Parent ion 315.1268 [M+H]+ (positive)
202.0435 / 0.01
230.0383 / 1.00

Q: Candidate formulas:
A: C12H23FO6S (-1.3 ppm), C16H18N4OS (-1.9 ppm), C10H21Cl2FN6 (+2.1 ppm), C17H24Cl2O (-2.9 ppm); 20 CHNOPSFCl formulas within 5 ppm
Q: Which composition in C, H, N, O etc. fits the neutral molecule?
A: C16H18N4OS
Q: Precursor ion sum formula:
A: C16H19N4OS+
Q: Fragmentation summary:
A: 230.0383 C11H8N3OS+
Q: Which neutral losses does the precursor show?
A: C5H11N (piperidine) to 230.0383
Q: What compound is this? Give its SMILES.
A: O=C(CSc1ccc(-c2ccccn2)nn1)N1CCCCC1
Q: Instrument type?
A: Orbitrap ID-X
Q: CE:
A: NCE 20
